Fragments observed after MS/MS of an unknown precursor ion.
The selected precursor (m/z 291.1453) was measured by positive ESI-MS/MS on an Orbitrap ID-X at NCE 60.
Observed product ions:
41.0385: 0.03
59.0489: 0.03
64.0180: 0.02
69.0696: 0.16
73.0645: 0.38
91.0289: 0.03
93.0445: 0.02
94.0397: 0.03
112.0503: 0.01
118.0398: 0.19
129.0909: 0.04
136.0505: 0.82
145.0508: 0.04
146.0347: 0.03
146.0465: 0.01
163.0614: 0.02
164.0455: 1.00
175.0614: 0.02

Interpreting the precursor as [M+H]+ gives M = 291.1453 - 1.0073, i.e. 290.1380 Da.
The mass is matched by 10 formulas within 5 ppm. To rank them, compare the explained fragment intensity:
C14H18N4O3 +0.5 ppm, 100%
C9H19ClN8O +3.4 ppm, 59%
C8H19N8O2P +4.0 ppm, 55%
Since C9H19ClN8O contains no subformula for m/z 129.0909, and C14H18N4O3 yields C7H13O2+, the latter is preferred.
C14H18N4O3 is favoured by the fragmentation data (+0.5 ppm; RDBE 8).
Assign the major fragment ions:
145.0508 C7H5N4+, loss of C7H14O3
129.0909 C7H13O2+, loss of C7H6N4O
118.0398 C6H4N3+, loss of C8H15NO3
73.0645 C4H9O+, loss of C10H10N4O2
69.0696 C5H9+, loss of C9H10N4O3
59.0489 C3H7O+, loss of C11H12N4O2
41.0385 C3H5+, loss of C11H14N4O3
Fragment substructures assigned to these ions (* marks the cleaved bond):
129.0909 *CCC(C)(C)C(=O)OC
118.0398 *c1ccnc2nc[nH]c12
73.0645 *C(=O)C(*)(C)C
69.0696 *CCC(*)(C)C
With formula C14H18N4O3, the structure that explains the spectrum is O(C)C(=O)C(C)(C)CCNC(=O)c1ccnc2nc[nH]c12.
